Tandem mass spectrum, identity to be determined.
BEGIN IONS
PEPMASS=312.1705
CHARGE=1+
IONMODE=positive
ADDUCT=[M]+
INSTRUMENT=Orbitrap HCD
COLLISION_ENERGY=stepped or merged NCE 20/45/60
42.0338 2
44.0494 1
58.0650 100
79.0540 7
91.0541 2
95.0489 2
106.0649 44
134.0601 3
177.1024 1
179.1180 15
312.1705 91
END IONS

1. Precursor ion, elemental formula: C18H22N3O2+
2. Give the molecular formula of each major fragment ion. 179.1180 C10H15N2O+; 134.0601 C8H8NO+; 106.0649 C7H8N+; 79.0540 C6H7+; 58.0650 C3H8N+
3. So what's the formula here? C18H22N3O2+
4. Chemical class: Amino acids, peptides, and analogues
5. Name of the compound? Carcainium
6. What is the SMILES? C[N+](C)(CC(=O)Nc1ccccc1)CC(=O)Nc1ccccc1
